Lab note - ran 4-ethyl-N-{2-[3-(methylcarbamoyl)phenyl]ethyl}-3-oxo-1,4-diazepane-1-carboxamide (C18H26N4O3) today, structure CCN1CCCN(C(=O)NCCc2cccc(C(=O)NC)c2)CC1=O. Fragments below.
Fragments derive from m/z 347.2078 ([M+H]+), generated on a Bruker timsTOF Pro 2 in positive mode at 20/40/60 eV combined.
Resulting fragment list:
strong (>30%): 143.118 [C7H15N2O+]
medium (5-30%): 72.081 [C4H10N+] 115.123 [C6H15N2+] 205.097 [C11H13N2O2+] 347.208 [C18H27N4O3+]
weak (<5%): 84.081 [C5H10N+] 141.103 [C7H13N2O+] 162.092 [C10H12NO+] 174.055 [C10H8NO2+]
